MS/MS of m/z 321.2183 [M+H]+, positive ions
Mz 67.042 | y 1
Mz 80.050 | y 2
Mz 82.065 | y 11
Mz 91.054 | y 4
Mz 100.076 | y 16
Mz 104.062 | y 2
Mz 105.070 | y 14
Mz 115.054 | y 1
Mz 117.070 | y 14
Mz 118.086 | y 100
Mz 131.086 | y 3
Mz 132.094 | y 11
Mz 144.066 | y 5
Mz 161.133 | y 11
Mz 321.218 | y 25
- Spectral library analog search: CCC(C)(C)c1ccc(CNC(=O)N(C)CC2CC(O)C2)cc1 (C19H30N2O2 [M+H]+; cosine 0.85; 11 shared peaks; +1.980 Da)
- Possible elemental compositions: C17H33ClO3 (-2.5 ppm), C18H28N2O3 (+3.2 ppm), C13H26F2N6O (-8.1 ppm), C23H28O (-9.3 ppm); 15 CHNOPSFCl formulas within 10 ppm
- Identify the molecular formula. C18H28N2O3
- Write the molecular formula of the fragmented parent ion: C18H29N2O3+
- Are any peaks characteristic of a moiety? 91.054 = benzyl/tropylium
- Compute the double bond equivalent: 6
- Putative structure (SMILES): CCC(C)(C)c1ccc(CNC(=O)N2CC(O)CC2CO)cc1
- Instrument: Bruker timsTOF Pro 2
- Which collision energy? 20/40/60 eV combined
- CCS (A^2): 189.2
